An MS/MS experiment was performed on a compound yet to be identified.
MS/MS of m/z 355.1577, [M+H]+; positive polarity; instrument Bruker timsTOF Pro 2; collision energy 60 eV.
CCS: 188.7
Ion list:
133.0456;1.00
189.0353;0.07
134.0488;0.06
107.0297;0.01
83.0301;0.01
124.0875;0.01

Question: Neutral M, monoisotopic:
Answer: 354.1492
Question: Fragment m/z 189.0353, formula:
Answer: C11H6FO2+
Question: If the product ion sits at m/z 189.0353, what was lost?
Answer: C8H14N4
Question: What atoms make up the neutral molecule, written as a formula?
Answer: C19H19FN4O2
Question: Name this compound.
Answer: 1-[5-(2-fluorophenyl)furan-2-carbonyl]-4-(1-methyl-1H-pyrazol-4-yl)piperazine
Question: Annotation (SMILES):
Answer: Cn1cc(N2CCN(C(=O)c3ccc(-c4ccccc4F)o3)CC2)cn1
